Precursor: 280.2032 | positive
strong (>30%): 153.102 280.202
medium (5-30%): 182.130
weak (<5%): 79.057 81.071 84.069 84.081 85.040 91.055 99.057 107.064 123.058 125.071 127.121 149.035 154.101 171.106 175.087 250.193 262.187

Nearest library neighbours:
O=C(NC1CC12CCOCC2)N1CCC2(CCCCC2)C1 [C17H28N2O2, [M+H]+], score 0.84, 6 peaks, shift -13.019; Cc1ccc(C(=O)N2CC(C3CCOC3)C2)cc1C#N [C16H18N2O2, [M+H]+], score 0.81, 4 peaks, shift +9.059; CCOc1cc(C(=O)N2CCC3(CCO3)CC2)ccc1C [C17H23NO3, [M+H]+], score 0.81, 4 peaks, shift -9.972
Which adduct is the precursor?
[M+H-H2O]+
Enter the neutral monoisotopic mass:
297.2052
Neutral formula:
C15H27N3O3
What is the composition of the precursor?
C15H26N3O2+
Parent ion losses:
CH2O (formaldehyde) to 250.193
Do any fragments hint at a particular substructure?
84.081 = tetrahydropyridinium (piperidine type)
Q: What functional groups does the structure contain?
alcohol, tertiary amine, urea, piperidine
In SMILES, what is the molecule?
O=C(NCCC1(O)CCOCC1)N1CCN2CCC1CC2
Instrument:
Bruker timsTOF Pro 2
Collision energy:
stepped 20/40/60 eV
CCS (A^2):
165.5
